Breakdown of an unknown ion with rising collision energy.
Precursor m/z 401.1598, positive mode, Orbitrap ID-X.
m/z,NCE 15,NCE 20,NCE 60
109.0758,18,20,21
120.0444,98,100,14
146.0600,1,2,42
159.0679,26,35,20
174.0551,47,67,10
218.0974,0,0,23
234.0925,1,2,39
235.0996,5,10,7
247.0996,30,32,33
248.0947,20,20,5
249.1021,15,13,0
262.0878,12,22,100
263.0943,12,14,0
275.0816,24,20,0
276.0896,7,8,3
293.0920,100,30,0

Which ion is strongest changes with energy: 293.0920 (C17H13N2O3+) at the low end, 262.0878 (C17H12NO2+) at the high end.
How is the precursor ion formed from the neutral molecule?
[M+H]+
Annotate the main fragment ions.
293.0920 C17H13N2O3+, 275.0816 C17H11N2O2+, 262.0878 C17H12NO2+, 249.1021 C16H13N2O+, 248.0947 C16H12N2O+, 218.0974 C16H12N+, 159.0679 C10H9NO+, 146.0600 C9H8NO+
What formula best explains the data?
C23H20N4O3
Proper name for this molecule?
BoNT-IN-1
SMILES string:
n1c(C)ccc2ccc(C(Nc3cc(C)ccn3)c3ccccc3[N+](=O)[O-])c(O)c12
